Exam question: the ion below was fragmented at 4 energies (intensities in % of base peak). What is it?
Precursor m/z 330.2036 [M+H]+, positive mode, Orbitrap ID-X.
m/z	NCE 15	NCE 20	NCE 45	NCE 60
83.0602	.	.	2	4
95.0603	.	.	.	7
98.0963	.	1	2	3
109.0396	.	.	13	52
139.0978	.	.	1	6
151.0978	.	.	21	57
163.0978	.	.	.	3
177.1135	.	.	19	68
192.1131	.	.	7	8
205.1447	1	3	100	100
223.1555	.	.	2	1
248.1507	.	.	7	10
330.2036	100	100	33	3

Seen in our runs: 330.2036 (C16H24N7O+) tops the low-energy scan, 205.1447 (C11H17N4+) tops the high-energy scan.
Which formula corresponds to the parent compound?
C16H23N7O
SMILES:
CN(C)c1cc(N2CCCC(NC(=O)c3ccnn3C)C2)ncn1
What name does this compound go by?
N-{1-[6-(DIMETHYLAMINO)PYRIMIDIN-4-YL]PIPERIDIN-3-YL}-1-METHYL-1H-PYRAZOLE-5-CARBOXAMIDE
